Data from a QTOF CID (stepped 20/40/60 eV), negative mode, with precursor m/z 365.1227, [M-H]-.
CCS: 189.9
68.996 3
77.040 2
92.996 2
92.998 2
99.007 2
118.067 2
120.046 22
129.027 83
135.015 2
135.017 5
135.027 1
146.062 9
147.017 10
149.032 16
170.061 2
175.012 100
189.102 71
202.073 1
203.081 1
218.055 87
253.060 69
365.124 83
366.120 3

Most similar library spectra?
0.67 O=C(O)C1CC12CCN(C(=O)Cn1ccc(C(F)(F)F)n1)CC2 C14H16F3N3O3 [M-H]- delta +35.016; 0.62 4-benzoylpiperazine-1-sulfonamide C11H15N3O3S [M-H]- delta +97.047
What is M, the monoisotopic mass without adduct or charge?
366.1304
Candidate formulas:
C17H17F3N4O2 (-1.0 ppm), C13H23ClN4O6 (-1.7 ppm), C12H23FN6O2S2 (-2.2 ppm), C12H26ClF2N2O4P (+3.5 ppm), C9H22ClF3N8S (-7.9 ppm); 102 CHNOPSFCl formulas within 10 ppm
Molecular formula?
C17H17F3N4O2
Precursor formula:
C17H16F3N4O2-
Elucidated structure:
O=C(Cn1ccc(C(F)(F)F)n1)N1CCN(C(=O)c2ccccc2)CC1
Compound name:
1-(4-benzoylpiperazin-1-yl)-2-[3-(trifluoromethyl)-1H-pyrazol-1-yl]ethan-1-one
